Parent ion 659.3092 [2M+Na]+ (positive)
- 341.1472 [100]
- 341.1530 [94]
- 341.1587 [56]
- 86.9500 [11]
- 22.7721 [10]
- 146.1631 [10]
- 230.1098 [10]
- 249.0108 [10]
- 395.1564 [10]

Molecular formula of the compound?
C17H23ClN4
Elucidated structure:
CCn1cnnc1C1CCCN(C(C)c2cccc(Cl)c2)C1
Which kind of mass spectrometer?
Bruker timsTOF Pro 2
Energy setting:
60 eV
Collision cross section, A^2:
245.7
